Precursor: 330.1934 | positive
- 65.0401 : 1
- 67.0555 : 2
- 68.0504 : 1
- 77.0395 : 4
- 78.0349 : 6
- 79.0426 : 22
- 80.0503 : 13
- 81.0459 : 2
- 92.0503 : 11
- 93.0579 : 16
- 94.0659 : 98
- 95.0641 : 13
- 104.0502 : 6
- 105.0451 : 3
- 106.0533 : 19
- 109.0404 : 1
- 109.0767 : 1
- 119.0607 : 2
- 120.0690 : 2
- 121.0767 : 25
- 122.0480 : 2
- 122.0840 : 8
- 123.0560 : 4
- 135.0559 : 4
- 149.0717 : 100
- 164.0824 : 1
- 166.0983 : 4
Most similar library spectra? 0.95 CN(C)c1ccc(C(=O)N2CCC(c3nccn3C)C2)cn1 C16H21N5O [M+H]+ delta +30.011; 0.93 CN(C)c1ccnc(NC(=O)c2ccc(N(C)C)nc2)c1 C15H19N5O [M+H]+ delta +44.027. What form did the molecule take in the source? [M+H]+. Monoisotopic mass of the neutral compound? 329.1852. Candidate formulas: C12H26F3N5S (+0.1 ppm), C15H28N3O3P (-2.1 ppm), C17H23N5O2 (+2.9 ppm), C11H25F2N5O4 (-4.1 ppm), C14H27ClF3N3 (+4.7 ppm); 25 CHNOPSFCl formulas within 10 ppm. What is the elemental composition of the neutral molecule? C17H23N5O2. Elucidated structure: N(C)(C)c1ccc(C(=O)NC2CCCOC2c2cnn(C)c2)cn1. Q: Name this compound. 6-(dimethylamino)-N-[(2R,3S)-2-(1-methyl-1H-pyrazol-4-yl)oxan-3-yl]pyridine-3-carboxamide. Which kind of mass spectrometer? Bruker timsTOF Pro 2. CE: 60 eV. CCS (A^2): 184.2.
